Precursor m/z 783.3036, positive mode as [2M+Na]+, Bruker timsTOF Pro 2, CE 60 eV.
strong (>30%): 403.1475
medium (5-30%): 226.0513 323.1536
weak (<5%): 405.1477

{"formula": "C19H25FN2O3S"}
